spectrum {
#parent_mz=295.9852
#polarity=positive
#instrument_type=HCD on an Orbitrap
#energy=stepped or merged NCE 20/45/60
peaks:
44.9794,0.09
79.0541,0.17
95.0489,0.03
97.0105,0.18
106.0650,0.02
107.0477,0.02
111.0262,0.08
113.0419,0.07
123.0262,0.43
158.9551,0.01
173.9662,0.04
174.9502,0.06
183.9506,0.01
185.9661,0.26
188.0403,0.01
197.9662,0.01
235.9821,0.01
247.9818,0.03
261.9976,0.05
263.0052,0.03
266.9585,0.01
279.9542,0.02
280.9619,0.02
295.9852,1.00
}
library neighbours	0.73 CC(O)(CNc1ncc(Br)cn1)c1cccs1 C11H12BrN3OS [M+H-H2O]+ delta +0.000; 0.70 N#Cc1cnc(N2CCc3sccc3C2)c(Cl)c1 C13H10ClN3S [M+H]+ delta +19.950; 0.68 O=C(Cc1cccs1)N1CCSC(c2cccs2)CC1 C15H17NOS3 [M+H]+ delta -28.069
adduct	[M+H-H2O]+
formula	C11H12BrN3OS
fragments	185.9661 C5H5BrN3+, 173.9662 C4H5BrN3+, 123.0262 C7H7S+, 113.0419 C6H9S+, 111.0262 C6H7S+, 97.0105 C5H5S+
groups	alcohol, thiophene, pyrimidine, aryl bromide
smiles	Cc1ccsc1C(O)CNc1ncc(Br)cn1
